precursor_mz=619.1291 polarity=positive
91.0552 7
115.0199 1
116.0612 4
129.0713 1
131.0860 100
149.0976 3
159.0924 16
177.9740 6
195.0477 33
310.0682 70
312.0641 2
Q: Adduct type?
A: [2M+H]+
Q: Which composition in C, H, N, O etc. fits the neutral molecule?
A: C13H15N3O2S2
Q: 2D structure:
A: Cc1nnc(NS(=O)(=O)c2ccc3c(c2)CCCC3)s1
Q: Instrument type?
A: Bruker timsTOF Pro 2
Q: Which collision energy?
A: 60 eV
Q: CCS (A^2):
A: 239.4
